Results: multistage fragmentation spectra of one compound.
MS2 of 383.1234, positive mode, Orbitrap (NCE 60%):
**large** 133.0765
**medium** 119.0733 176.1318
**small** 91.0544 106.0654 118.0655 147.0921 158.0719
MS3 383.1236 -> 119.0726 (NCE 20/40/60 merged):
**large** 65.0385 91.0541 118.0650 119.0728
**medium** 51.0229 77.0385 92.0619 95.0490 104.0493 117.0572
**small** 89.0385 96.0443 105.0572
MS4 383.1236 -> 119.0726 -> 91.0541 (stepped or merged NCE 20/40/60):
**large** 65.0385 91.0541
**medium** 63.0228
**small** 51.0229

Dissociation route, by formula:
C18H21F2N2O3S+ -(C10H12F2NO3S)-> C8H9N+ -(CH2N)-> C7H7+
The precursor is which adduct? [M+H]+
Formula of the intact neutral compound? C18H20F2N2O3S
Identify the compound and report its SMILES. C1c2c(cccc2NS(=O)(=O)c2ccccc2OC(F)F)CN1CCC
